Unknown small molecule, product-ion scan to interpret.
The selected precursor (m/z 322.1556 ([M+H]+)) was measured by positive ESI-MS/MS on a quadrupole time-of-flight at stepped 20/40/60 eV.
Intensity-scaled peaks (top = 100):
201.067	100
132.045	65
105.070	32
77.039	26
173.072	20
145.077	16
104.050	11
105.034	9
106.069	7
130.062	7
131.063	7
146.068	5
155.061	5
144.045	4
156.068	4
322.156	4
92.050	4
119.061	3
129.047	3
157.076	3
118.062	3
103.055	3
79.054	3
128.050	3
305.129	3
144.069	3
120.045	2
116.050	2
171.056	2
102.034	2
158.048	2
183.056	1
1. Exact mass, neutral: 321.1477
2. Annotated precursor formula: C19H20N3O2+
3. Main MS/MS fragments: 201.067 C11H9N2O2+; 132.045 C8H6NO+; 105.070 C8H9+
4. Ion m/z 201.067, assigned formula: C11H9N2O2+
5. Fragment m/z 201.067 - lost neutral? C8H11N
6. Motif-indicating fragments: 105.034 = benzoyl; 77.039 = phenyl
7. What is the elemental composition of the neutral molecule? C19H19N3O2
8. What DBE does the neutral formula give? 12
9. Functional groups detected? amide, aniline nitrogen, benzene ring
10. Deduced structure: Cc1ccc(CNC(=O)c2ccccc2NCc2ccon2)cc1
